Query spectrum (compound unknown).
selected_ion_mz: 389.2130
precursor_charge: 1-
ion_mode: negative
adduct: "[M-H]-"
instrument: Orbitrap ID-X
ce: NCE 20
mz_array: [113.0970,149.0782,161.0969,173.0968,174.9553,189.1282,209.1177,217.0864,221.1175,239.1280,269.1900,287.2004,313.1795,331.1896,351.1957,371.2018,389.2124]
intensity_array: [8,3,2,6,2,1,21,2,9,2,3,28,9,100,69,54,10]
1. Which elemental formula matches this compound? C20H32F2O5
2. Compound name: Lubiprostone
3. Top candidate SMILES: CCCCC(F)(F)C1(O)CCC2C(CC(=O)C2CCCCCCC(=O)O)O1
